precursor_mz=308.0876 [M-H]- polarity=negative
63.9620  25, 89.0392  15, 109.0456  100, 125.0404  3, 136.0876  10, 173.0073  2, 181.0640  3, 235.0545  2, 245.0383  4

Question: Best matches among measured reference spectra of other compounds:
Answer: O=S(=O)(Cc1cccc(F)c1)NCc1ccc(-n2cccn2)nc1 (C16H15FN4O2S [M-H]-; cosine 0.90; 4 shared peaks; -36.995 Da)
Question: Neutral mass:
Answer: 309.0947
Question: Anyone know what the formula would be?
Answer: C14H16FN3O2S
Question: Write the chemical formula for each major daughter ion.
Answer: 245.0383 C12H9N2O2S-, 136.0876 C7H10N3-, 109.0456 C7H6F-, 89.0392 C7H5-, 63.9620 O2S-
Question: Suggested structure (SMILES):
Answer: Cc1ccc(S(=O)(=O)Nc2c3c(nn2C)CCC3)c(F)c1
Question: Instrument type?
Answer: Orbitrap ID-X
Question: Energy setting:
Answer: NCE 60%
